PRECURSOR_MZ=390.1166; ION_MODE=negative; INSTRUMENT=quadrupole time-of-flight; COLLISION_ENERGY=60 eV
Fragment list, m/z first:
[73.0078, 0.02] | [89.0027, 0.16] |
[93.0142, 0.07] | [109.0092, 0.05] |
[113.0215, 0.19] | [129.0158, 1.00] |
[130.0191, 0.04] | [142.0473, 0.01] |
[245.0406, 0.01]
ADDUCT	[M-H]-
FORMULA	C20H19F2NO5
FRAGMENTS	129.0158 C6H3F2O-; 113.0215 C6H3F2-; 109.0092 C6H2FO-; 93.0142 C6H2F-; 89.0027 C6HO-
GROUPS	carboxylic acid, amide, benzene ring, morpholine, aryl fluoride
SMILES	O=C(O)CC1CN(C(=O)C(Oc2ccc(F)c(F)c2)c2ccccc2)CCO1
